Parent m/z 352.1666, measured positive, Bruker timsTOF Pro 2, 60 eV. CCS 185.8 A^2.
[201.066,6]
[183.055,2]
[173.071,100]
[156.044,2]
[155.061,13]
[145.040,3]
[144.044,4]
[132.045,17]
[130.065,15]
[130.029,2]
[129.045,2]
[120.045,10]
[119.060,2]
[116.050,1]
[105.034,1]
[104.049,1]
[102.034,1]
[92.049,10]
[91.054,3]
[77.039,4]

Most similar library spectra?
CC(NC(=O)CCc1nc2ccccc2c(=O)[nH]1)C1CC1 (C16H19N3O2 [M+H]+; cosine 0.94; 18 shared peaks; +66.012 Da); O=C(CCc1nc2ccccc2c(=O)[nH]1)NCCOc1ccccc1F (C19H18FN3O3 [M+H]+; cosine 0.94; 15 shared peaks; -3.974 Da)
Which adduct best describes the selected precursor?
[M+H]+
MONOISOTOPIC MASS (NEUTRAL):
351.1583
Candidate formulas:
C10H22FN9O2S (-2.3 ppm), C20H21N3O3 (+2.9 ppm), C9H23F2N5O7 (+7.9 ppm); 52 CHNOPSFCl formulas within 10 ppm
Formula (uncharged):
C20H21N3O3
Diagnostic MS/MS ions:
77.039 = phenyl
Count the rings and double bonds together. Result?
12
Annotation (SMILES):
Cc1ccc(OCCNC(=O)CCc2nc3ccccc3c(=O)[nH]2)cc1
